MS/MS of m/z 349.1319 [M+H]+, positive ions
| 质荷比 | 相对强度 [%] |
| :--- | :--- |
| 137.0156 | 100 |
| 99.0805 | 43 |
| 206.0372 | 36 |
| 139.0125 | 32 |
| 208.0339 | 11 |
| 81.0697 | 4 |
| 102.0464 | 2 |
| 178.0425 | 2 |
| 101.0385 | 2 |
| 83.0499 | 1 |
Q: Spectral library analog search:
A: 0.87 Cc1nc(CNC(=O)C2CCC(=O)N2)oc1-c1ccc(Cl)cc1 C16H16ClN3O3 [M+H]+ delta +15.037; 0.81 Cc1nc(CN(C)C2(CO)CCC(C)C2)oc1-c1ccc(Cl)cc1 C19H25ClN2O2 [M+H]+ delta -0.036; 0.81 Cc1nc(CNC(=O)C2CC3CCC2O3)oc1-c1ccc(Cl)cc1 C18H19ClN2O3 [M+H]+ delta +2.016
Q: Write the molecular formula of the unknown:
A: C18H21ClN2O3
Q: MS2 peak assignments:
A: 206.0372 C11H9ClNO+, 99.0805 C6H11O+, 81.0697 C6H9+
Q: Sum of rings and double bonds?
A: 9
Q: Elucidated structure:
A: Cc1nc(CNC(=O)C2CCCOC2C)oc1-c1ccc(Cl)cc1
Q: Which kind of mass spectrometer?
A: Bruker timsTOF Pro 2
Q: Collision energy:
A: 40 eV
Q: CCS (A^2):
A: 188.3
